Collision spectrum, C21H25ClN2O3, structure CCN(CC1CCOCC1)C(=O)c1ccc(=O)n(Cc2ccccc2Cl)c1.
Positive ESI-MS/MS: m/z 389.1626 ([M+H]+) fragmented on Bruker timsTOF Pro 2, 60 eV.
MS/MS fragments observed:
S [> 30 %] at m/z 125.0162 [C7H6Cl+].
M [5–30 %] at m/z 89.0398 [C7H5+] 99.0006.
W [≤ 5 %] at m/z 90.0475 [C7H6+].
Collision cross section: 190.7
